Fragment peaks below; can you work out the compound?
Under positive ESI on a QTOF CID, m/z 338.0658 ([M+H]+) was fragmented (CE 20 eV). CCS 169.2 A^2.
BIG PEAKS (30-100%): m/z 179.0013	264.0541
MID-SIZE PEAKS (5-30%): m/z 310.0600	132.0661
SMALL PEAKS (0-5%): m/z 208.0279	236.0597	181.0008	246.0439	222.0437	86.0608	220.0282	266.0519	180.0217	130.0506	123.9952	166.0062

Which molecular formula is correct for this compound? C13H12ClN5O4
Canonical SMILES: O=C(O)C1CN(C(=O)c2cc(Cl)ccc2-n2cnnn2)CCO1
Can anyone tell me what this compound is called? 4-[5-chloro-2-(1H-1,2,3,4-tetrazol-1-yl)benzoyl]morpholine-2-carboxylic acid
